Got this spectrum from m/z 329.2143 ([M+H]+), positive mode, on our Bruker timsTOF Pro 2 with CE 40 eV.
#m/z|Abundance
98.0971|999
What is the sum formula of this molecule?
C19H25FN4
Main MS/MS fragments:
98.0971 C6H12N+
Rings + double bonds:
9
Give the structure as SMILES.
c1(F)ccc(C)cc1CN(Cc1cncnc1)C1CCCNCC1
Which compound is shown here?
N-[(2-fluoro-5-methylphenyl)methyl]-N-[(pyrimidin-5-yl)methyl]azepan-4-amine
